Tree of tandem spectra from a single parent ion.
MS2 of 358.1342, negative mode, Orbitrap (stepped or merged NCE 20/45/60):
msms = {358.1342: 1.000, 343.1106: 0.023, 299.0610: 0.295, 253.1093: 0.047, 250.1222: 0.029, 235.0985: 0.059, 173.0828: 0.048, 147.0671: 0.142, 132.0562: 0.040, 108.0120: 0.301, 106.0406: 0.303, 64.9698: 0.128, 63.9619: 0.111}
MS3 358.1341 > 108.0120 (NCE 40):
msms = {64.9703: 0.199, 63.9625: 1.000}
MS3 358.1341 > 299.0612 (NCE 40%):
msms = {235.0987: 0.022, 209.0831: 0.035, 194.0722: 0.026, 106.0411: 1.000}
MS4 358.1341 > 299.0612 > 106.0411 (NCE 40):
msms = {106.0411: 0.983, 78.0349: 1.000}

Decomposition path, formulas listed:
C17H20N5O2S- -(C15H14N4)-> C2H6NO2S-
C17H20N5O2S- -(C3H9N)-> C14H11N4O2S-
adduct	[M-H]-
formula	C17H21N5O2S
smiles	CC(Nc1nccn2nc(C)cc12)c1cccc(S(=O)(=O)N(C)C)c1
